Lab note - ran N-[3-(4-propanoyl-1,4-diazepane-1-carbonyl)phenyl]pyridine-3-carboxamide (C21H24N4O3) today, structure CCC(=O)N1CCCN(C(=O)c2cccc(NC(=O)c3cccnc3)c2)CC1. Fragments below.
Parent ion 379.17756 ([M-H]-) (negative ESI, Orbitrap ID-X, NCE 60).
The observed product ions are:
41.99836 100 CNO-
92.05064 35 C6H6N-
187.05164 26 C10H7N2O2-
238.06065 21
61.98836 19
72.04549 18 C3H6NO-
212.04504 16
